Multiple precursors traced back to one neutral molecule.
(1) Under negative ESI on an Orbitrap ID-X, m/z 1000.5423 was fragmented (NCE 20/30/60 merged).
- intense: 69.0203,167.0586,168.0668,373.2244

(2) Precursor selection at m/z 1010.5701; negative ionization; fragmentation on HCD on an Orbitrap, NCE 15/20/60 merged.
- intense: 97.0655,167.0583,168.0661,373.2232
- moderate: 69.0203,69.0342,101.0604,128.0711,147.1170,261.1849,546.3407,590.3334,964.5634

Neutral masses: 965.5729 from 1000.5423 as [M+Cl]-; 965.5719 from 1010.5701 as [M+HCOO]-.
1. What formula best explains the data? C52H79N5O12
2. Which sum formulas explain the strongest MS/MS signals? from the [M+HCOO]- precursor, 964.5634 C52H78N5O12-, 69.0203 CHN4-
3. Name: 42-(2-Tetrazolyl)rapamycin
4. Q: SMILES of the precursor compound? COC1CC2CCC(C)C(O)(O2)C(=O)C(=O)N2CCCCC2C(=O)OC(C(C)CC2CCC(n3ncnn3)C(OC)C2)CC(=O)C(C)C=C(C)C(O)C(OC)C(=O)C(C)CC(C)C=CC=CC=C1C
